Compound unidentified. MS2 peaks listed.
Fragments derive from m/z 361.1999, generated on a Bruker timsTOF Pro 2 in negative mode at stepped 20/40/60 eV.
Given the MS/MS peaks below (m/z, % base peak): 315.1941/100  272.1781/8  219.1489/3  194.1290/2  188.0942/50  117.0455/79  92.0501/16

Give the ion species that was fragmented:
[M+HCOO]-
State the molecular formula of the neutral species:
C16H24N6O
Molecular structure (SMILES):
CCC(C)(CC)NC(=O)NC(C)c1nnnn1-c1ccccc1
